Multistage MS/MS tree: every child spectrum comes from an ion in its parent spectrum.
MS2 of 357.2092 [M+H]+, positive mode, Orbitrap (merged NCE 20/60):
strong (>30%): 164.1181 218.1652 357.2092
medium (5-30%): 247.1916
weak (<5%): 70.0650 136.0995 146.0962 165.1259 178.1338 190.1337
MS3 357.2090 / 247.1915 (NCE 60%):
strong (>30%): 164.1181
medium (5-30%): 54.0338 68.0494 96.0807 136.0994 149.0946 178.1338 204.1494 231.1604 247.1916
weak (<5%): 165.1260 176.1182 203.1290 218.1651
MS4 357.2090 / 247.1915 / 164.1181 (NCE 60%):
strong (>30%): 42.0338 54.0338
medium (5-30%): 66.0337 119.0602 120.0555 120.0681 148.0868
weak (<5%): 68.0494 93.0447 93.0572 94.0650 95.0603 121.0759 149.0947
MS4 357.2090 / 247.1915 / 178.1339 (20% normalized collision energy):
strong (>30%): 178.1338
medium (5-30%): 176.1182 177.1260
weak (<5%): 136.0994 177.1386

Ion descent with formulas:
C17H27F2N4O2+, minus C3H4F2O2 gives C14H23N4+, minus C5H9N gives C9H14N3+
C17H27F2N4O2+, minus C3H4F2O2 gives C14H23N4+, minus C4H7N gives C10H16N3+
Formula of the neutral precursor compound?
C17H26F2N4O2
Structure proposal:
Cc1cc(N2CCC(N(C)C(=O)COC(F)F)CC2)nc(C(C)C)n1
